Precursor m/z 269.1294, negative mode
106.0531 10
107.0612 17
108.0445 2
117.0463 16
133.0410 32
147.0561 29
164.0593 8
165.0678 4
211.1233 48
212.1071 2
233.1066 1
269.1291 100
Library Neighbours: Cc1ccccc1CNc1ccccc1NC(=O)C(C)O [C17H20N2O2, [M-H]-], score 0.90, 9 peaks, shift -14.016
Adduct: [M-H]-
Neutral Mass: 270.1368
Candidate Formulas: C16H18N2O2 (-0.6 ppm), C7H20FN6O2P (-1.0 ppm), C13H19FN2O3 (-4.8 ppm), C14H17F3N2 (+8.5 ppm); 21 CHNOPSFCl formulas within 10 ppm
Formula: C16H18N2O2
Smiles: Cc1ccccc1CNc1ccccc1NC(=O)CO
Instrument: Bruker timsTOF Pro 2
Collision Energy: 20 eV
Ccs: 177.1
